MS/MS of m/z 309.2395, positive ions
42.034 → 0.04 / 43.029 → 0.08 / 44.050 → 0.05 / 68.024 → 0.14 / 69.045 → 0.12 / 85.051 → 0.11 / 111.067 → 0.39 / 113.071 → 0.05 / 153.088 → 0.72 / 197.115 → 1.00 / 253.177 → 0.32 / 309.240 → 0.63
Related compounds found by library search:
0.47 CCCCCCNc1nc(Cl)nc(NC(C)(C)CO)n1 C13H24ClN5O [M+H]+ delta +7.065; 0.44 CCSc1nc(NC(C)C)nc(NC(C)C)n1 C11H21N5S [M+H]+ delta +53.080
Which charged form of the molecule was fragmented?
[M+H]+
Formula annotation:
C15H28N6O
Note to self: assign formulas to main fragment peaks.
253.177 C11H21N6O+; 197.115 C7H13N6O+; 44.050 C2H6N+; 42.034 C2H4N+
Output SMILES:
CCC(C)Nc1nc(NC(C)(C)C)nc(N2CCOCC2)n1
Instrument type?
Orbitrap ID-X, MSn scans merged into one pseudo-MS2
Energy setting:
NCE 20/40/45/60 merged
